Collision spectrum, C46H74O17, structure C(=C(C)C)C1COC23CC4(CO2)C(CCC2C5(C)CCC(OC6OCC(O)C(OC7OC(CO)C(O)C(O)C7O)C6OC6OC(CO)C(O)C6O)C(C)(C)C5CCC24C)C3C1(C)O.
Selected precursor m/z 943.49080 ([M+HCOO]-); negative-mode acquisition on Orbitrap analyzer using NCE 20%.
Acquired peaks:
```text
1) m/z=897.48480 y=100 ann=C46H73O17-
2) m/z=131.03409 y=44 ann=C5H7O4-
3) m/z=161.04465 y=29 ann=C6H9O5-
4) m/z=765.43445 y=20
5) m/z=179.05583 y=20 ann=C6H11O6-
```
